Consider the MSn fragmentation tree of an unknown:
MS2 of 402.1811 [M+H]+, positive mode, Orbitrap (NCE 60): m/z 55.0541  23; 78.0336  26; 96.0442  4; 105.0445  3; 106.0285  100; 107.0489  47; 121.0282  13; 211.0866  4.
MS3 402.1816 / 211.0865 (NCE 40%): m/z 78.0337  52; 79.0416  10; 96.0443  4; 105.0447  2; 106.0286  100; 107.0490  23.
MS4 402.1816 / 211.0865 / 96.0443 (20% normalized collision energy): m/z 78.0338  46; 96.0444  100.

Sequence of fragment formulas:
C24H24N3O3+, minus C11H13NO2 gives C13H11N2O+
Q: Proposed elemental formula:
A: C24H23N3O3
Q: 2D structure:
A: N(Cc1ccc(NC(=O)c2ccncc2)cc1)C(=O)c1ccccc1OCC1CC1
